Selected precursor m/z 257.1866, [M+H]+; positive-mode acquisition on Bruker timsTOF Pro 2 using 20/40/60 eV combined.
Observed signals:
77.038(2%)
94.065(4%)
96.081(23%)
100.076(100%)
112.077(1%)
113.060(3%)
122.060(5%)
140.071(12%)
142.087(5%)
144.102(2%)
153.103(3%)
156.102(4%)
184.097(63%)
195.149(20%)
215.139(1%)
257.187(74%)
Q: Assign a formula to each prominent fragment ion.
195.149 C11H19N2O+, 184.097 C9H14NO3+, 140.071 C7H10NO2+, 100.076 C5H10NO+, 96.081 C6H10N+
Deduce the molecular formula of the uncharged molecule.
C13H24N2O3
Does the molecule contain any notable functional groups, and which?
urea, piperidine
In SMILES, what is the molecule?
CC(C)N(C)C(=O)N1CCC2(CC1)COCCO2
